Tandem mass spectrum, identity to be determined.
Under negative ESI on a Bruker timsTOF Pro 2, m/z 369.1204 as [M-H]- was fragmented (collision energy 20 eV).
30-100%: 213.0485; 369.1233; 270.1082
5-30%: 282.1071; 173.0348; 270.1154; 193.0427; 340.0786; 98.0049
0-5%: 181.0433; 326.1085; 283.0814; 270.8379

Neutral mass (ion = [M-H]-): 369.1204 + 1.0073 = 370.1277 Da.
Filtering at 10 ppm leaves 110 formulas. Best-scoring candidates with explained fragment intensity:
C16H20F2N4O2S +0.5 ppm, 98%
C11H18N10O3S -2.0 ppm, 98%
C13H19ClN8O3 +2.2 ppm, 98%
C12H19N8O4P +2.7 ppm, 98%
Tie-break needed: C16H20F2N4O2S = C11H18N10O3S on fragment coverage. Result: C16H20F2N4O2S (+0.5 ppm, RDBE 8).
Working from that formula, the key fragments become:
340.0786 C14H14F2N4O2S-, loss of C2H5
213.0485 C9H7F2N2O2-, loss of C7H12N2S
193.0427 C9H6FN2O2-, loss of C7H13FN2S
181.0433 C8H9N2OS-, loss of C8H10F2N2O
173.0348 C9H5N2O2-, loss of C7H14F2N2S
Fragments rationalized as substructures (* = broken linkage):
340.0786 *C(NC(=O)NCc1ccnc(OCC(F)F)c1)c1nc(C)cs1
213.0485 *C(=O)NCc1ccnc(OCC(F)F)c1
181.0433 *C(=O)NC(CC)c1nc(C)cs1
Note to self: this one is c1(OCC(F)F)cc(CNC(=O)NC(CC)c2nc(C)cs2)ccn1, C16H20F2N4O2S.
